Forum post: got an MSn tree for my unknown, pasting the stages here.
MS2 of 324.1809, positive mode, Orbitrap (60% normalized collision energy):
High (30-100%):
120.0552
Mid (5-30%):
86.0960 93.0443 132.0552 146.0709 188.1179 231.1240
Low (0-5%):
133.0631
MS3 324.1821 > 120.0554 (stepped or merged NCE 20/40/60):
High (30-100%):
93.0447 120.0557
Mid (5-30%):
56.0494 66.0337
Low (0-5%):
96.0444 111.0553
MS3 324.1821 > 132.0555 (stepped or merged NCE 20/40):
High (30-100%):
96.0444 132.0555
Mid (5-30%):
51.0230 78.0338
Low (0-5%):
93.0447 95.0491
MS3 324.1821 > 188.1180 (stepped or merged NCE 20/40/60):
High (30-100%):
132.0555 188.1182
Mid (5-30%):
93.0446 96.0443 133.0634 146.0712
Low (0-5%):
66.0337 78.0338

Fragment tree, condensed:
C18H22N5O+ -(C12H16N2O)-> C6H6N3+
C18H22N5O+ -(C11H16N2O)-> C7H6N3+
C18H22N5O+ -(C7H8N2O)-> C11H14N3+
adduct	[M+H]+
formula	C18H21N5O
smiles	CC(C)CC(NC(=O)Nc1ccccc1)c1nnc2ccccn12
